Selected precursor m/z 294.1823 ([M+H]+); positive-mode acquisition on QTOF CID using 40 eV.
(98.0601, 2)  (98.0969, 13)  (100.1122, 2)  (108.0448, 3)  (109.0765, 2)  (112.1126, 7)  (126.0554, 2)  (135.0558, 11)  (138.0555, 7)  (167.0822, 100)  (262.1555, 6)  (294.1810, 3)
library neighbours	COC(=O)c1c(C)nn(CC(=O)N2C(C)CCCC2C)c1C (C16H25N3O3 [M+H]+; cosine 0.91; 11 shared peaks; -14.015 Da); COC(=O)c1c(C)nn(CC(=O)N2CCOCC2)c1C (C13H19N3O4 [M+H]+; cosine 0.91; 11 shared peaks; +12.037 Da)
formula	C15H23N3O3
rdbe	6
groups	ester, amide, methoxy, piperidine, pyrazole
smiles	COC(=O)c1c(C)nn(CC(=O)N2CCCCC2C)c1C
